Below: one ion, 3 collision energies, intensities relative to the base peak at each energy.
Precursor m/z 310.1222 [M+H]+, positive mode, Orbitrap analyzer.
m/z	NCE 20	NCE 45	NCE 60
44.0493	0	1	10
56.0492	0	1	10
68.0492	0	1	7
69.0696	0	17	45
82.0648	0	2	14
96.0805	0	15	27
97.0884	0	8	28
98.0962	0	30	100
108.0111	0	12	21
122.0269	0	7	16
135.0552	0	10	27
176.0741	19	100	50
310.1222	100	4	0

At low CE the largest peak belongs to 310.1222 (C14H20N3O3S+); by high CE, 98.0962 (C6H12N+) is largest.
fragments	176.0741 C7H14NO2S+, 135.0552 C7H7N2O+, 122.0269 C3H8NO2S+, 108.0111 C2H6NO2S+, 98.0962 C6H12N+, 97.0884 C6H11N+, 96.0805 C6H10N+, 82.0648 C5H8N+
formula	C14H19N3O3S
smiles	CS(=O)(=O)N1CCC(CNc2nc3ccccc3o2)CC1
